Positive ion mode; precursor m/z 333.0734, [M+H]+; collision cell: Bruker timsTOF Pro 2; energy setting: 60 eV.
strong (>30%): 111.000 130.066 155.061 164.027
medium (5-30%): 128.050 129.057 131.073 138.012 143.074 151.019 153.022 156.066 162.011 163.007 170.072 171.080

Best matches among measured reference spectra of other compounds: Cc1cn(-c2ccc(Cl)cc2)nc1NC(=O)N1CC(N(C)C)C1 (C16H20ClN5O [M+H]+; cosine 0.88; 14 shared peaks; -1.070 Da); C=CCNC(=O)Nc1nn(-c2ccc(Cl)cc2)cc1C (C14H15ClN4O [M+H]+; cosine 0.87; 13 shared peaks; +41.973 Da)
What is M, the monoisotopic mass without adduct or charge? 332.0652
Formulas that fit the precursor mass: C16H8N6O3 (+1.0 ppm), C14H21O3PS2 (-2.6 ppm), C13H12ClF3N4O (+2.9 ppm), C11H18ClFO8 (-3.9 ppm), C10H9N10O2P (+4.1 ppm); 97 CHNOPSFCl formulas within 10 ppm
Elemental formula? C13H12ClF3N4O
Peak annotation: 162.011 C9H5ClN+
SMILES: Cc1cn(-c2ccc(Cl)cc2)nc1NC(=O)NCC(F)(F)F
Title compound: 1-[1-(4-chlorophenyl)-4-methyl-1H-pyrazol-3-yl]-3-(2,2,2-trifluoroethyl)urea
